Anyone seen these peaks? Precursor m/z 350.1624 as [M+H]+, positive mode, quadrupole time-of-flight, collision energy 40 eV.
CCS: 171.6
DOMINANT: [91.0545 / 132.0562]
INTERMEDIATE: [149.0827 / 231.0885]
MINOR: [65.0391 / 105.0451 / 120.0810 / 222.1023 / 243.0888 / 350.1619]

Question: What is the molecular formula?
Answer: C19H19N5O2
Question: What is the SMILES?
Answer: O=C(NCc1nc2cccnc2[nH]1)C1CC(=O)N(Cc2ccccc2)C1
